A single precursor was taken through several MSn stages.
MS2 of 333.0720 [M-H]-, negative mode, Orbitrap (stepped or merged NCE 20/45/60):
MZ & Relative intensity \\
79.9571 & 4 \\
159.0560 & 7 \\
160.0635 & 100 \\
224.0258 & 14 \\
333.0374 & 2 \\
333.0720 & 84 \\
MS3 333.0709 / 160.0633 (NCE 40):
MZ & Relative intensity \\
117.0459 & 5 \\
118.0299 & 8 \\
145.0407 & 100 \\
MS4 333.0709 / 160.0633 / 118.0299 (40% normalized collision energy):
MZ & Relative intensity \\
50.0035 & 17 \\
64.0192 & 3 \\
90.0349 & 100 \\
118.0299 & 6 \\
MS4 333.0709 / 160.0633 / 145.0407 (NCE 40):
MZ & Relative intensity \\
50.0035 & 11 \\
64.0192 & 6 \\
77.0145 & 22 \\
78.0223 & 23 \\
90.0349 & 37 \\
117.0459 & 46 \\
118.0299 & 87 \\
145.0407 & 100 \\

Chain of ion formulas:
C16H14FN2O3S-, minus C7H6FO2S gives C9H8N2O-, minus C2H4N gives C7H4NO-
C16H14FN2O3S-, minus C7H6FO2S gives C9H8N2O-, minus CH3 gives C8H5N2O-
Formula	C16H15FN2O3S
Smiles	CN1C(=O)Cc2cc(NS(=O)(=O)Cc3ccc(F)cc3)ccc21
